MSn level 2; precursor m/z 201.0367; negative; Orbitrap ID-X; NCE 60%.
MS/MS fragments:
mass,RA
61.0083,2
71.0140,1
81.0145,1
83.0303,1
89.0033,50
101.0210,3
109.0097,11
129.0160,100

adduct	[M-H]-
neutral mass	202.0442
precursor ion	C9H7F2O3-
fragments	129.0160 C6H3F2O-, 109.0097 C6H2FO-, 89.0033 C6HO-
formula	C9H8F2O3
rdbe	5
groups	carboxylic acid; benzene ring; aryl fluoride
name	2-(3,4-difluorophenoxy)propanoic acid
smiles	CC(Oc1ccc(F)c(F)c1)C(=O)O
